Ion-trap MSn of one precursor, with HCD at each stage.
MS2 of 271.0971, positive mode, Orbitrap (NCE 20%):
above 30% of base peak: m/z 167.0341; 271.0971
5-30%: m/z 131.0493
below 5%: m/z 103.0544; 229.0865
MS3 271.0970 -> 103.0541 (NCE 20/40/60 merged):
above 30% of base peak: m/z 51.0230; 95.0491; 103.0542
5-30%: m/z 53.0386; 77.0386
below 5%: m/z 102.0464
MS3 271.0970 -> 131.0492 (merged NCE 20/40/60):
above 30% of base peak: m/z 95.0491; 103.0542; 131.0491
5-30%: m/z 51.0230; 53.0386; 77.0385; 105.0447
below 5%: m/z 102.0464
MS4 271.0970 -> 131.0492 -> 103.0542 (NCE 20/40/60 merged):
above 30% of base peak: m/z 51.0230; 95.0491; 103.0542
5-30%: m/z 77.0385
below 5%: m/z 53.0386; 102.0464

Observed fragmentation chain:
C16H15O4+ -(C8H8O4)-> C8H7+
C16H15O4+ -(C7H8O3)-> C9H7O+ -(CO)-> C8H7+
Q: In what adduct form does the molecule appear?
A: [M+H]+
Q: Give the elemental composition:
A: C16H14O4
Q: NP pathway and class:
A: Shikimates and Phenylpropanoids; Flavonoids; Flavanones
Q: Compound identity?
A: Alpinetin
Q: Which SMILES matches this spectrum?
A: COc1cc(O)cc2c1C(=O)CC(c1ccccc1)O2
Q: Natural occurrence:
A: Boesenbergia rotunda, Alpinia mutica, Mikania micrantha and 12 more
